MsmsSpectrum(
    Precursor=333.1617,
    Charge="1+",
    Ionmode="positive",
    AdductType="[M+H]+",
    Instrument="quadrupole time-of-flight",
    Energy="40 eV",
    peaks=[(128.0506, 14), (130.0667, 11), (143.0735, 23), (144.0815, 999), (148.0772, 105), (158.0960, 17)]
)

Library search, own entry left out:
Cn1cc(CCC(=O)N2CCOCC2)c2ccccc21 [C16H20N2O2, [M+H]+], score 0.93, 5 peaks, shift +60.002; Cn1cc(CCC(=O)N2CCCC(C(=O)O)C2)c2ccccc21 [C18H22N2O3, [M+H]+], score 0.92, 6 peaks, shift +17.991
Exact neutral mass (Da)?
332.1536
Suggest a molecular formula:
C18H21FN2O3
Annotated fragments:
148.0772 C6H11FNO2+; 144.0815 C7H11FNO+
2D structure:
N1(C(=O)CCc2cn(C)c3ccccc23)CCC(C(F)C(=O)O)C1
